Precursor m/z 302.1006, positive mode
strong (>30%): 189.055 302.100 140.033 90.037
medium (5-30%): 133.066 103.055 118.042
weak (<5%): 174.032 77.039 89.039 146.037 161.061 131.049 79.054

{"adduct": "[M+H]+", "candidate_formulas": "C9H20FN3O3S2 (+1.0 ppm), C14H14F3NO3 (+2.5 ppm), C10H13F2N7S (+4.0 ppm), C7H20ClN7S2 (+7.7 ppm); 44 CHNOPSFCl formulas within 10 ppm", "formula": "C14H14F3NO3", "precursor_ion": "C14H15F3NO3+", "fragments": "189.055 C11H9O3+, 140.033 C4H5F3NO+, 103.055 C8H7+", "smiles": "COc1cccc2c(C)c(C(=O)N(C)CC(F)(F)F)oc12", "instrument": "Bruker timsTOF Pro 2", "collision_energy": "stepped 20/40/60 eV", "ccs": "160.5"}
